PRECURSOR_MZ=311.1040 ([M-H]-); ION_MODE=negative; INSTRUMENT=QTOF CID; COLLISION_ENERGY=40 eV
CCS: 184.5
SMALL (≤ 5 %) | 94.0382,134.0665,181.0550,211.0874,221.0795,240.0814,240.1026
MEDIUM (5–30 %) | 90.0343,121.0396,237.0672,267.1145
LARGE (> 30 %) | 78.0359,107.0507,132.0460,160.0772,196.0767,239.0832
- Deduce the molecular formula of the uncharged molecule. C17H16N2O4
- Identify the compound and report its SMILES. Cc1cccc2c1OCCC2NC(=O)c1cccc(C(=O)O)n1
